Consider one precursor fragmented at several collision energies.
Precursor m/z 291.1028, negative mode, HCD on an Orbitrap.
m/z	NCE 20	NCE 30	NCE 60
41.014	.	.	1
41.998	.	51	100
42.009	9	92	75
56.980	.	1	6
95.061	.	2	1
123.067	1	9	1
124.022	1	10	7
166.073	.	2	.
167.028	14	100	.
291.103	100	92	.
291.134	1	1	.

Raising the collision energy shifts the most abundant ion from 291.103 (C12H15N6OS-) to 41.998 (CNO-).
Which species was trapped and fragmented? [M-H]-
Key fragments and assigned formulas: 167.028 C7H7N2OS-; 124.022 C6H6NS-; 41.998 CNO-
Empirical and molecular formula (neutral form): C12H16N6OS
SMILES: CC(C)C(NC(=O)c1csc(C2CC2)n1)c1nn[nH]n1
